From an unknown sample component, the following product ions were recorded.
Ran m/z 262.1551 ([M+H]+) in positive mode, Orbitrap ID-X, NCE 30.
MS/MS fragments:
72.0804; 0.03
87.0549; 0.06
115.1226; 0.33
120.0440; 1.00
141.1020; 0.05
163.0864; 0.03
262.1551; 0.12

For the [M+H]+ case the neutral comes to 262.1551 - 1.0073 = 261.1478 Da.
The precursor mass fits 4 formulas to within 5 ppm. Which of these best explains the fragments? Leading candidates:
C14H19N3O2 +0.4 ppm, 100%
C7H19N9S -2.3 ppm, 24%
C9H20ClN7 +3.6 ppm, 26%
C11H20FN3O3 -4.0 ppm, 31%
Since C14H19N3O2 explains more fragment intensity than any rival, it was chosen (+0.4 ppm, RDBE 7).
Sub-formulas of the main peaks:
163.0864 C9H11N2O+, loss of C5H9NO
141.1020 C7H13N2O+, loss of C7H7NO
120.0440 C7H6NO+, loss of C7H14N2O
115.1226 C6H15N2+, loss of C8H5NO2
87.0549 C3H7N2O+, loss of C11H13NO
Which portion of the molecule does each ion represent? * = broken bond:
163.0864 *CCN(*)C(=O)Cc1ccncc1
141.1020 *N1CCNC(=O)C1CCC
120.0440 *C(=O)Cc1ccncc1
Hence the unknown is CCCC1C(=O)NCCN1C(=O)Cc1ccncc1, corresponding to C14H19N3O2.
